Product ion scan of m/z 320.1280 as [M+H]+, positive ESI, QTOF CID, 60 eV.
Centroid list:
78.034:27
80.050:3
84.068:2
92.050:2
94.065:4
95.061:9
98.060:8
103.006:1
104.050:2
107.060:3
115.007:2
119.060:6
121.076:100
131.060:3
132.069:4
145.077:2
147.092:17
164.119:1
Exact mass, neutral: 319.1200. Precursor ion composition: C15H19ClN5O+. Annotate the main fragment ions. 147.092 C9H11N2+; 121.076 C7H9N2+; 98.060 C5H8NO+; 95.061 C5H7N2+; 78.034 C5H4N+. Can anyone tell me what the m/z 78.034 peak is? C5H4N+. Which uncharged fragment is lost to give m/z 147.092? C6H8ClN3O. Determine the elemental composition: C15H18ClN5O. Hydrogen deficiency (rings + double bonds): 9. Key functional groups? amide, pyridine, piperazine, pyrazole, aryl chloride. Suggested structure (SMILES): O=C(CCn1cc(Cl)cn1)N1CCN(c2ccccn2)CC1. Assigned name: 3-(4-chloro-1H-pyrazol-1-yl)-1-[4-(pyridin-2-yl)piperazin-1-yl]propan-1-one.
